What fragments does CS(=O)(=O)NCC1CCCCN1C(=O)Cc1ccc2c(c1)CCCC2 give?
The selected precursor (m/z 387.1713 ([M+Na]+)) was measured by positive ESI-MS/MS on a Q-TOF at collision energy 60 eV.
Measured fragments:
# mass/charge;INTENSITY [%];annotation
81.069;7;C6H9+
84.081;4;C5H10N+
98.096;100;C6H12N+
115.052;7;
117.062;13;C5H11NS+
117.070;8;C9H9+
128.063;5;
129.071;7;
136.097;5;
145.102;90;C11H13+
146.098;5;C10H12N+
146.109;19;C11H14+
170.083;6;
171.041;7;
225.136;10;C13H18N2Na+
239.151;11;C14H20N2Na+
270.183;80;
270.189;20;
270.193;12;
271.178;6;
Collision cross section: 185.6
